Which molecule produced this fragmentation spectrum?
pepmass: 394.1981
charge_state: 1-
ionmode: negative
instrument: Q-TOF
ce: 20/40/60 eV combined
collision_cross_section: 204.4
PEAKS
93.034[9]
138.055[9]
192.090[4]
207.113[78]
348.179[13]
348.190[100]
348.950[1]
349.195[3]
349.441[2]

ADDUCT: [M+HCOO]-
FORMULA: C18H27N3O4
GROUPS: amide, alcohol, urea, piperazine, furan
SMILES: C1CC(NC(=O)N2CCN(C(=O)c3cc(C)oc3C)CC2)CCC1O
NAME: 4-(2,5-dimethylfuran-3-carbonyl)-N-[(1r,4r)-4-hydroxycyclohexyl]piperazine-1-carboxamide
